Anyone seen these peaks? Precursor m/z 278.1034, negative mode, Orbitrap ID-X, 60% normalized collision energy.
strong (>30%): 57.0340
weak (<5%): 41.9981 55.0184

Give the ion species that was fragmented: [M-H]-
Candidate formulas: C14H17NO5 (0.0 ppm), C9H18ClN5O3 (+3.1 ppm), C15H21NS2 (-3.1 ppm), C11H18FNO6 (-4.1 ppm), C9H17F4NO4 (+4.7 ppm); 11 CHNOPSFCl formulas within 5 ppm
Assigned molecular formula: C14H17NO5
Anything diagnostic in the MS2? 41.9981 = cyanate
Propose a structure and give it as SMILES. COc1ccccc1C(=O)N1CCOCC1CC(=O)O
